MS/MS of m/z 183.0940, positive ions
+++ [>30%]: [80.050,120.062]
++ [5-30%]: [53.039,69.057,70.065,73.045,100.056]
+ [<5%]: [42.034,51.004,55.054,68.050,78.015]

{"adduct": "[M+H]+", "formula": "C6H12F2N2O2", "fragments": "120.062 C5H8F2N+, 100.056 C5H7FN+, 70.065 C4H8N+", "name": "Eflornithine", "smiles": "NCCCC(N)(C(=O)O)C(F)F", "instrument": "Orbitrap ID-X", "collision_energy": "NCE 60%"}
